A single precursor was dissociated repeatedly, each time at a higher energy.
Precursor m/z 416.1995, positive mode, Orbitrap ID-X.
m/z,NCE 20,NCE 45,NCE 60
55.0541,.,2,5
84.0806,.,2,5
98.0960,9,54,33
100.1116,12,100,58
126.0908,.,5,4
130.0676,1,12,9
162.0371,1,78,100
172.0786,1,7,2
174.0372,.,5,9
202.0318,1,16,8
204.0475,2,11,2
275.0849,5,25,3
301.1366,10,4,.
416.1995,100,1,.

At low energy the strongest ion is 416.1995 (C22H30N3O3S+), but at high energy 162.0371 (C9H8NS+) outgrows it.
Question: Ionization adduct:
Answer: [M+H]+
Question: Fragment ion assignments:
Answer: 301.1366 C17H21N2OS+, 275.0849 C14H15N2O2S+, 204.0475 C11H10NOS+, 202.0318 C11H8NOS+, 162.0371 C9H8NS+, 130.0676 C6H12NS+, 100.1116 C6H14N+, 98.0960 C6H12N+
Question: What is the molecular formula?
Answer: C22H29N3O3S
Question: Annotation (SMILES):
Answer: O=C(CSc1cn(CC(=O)N2CCOCC2)c2ccccc12)N1CCCCCC1
